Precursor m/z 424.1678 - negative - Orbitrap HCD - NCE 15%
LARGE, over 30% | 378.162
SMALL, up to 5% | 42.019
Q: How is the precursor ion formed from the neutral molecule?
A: [M+HCOO]-
Q: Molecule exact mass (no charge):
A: 379.1696
Q: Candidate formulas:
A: C22H22FN3O2 (0.0 ppm), C16H30ClN3O3S (-0.1 ppm), C11H25ClF3N7O2 (-3.8 ppm), C14H29N5O3S2 (-4.2 ppm); 39 CHNOPSFCl formulas within 5 ppm
Q: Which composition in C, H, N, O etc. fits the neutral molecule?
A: C22H22FN3O2
Q: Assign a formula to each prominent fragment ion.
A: 378.162 C22H21FN3O2-
Q: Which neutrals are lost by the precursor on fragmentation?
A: CH2O2 (formic acid from the adduct) to 378.162
Q: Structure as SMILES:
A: O=C(CCCc1ccc2[nH]c(=O)[nH]c2c1)N1CC2(CCC2)c2c(F)cccc21
